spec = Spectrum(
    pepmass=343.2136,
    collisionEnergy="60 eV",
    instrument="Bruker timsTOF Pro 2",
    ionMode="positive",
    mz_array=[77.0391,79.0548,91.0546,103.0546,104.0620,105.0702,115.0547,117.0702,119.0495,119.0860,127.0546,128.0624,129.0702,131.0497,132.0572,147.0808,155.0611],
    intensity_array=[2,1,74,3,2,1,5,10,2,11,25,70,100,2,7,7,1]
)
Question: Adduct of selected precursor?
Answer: [M+H]+
Question: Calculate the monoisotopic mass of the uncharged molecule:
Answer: 342.2056
Question: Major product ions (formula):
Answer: 129.0702 C10H9+; 128.0624 C10H8+; 127.0546 C10H7+; 119.0860 C9H11+; 91.0546 C7H7+
Question: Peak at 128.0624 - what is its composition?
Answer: C10H8+
Question: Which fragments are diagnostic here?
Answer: 91.0546 = benzyl/tropylium, 77.0391 = phenyl
Question: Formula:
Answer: C19H26N4O2
Question: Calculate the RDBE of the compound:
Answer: 9
Question: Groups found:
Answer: amide, benzene ring, piperidine
Question: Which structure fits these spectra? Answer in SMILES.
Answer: CCCc1ccccc1C(=O)N1CCC(c2n[nH]c(=O)n2CC)CC1
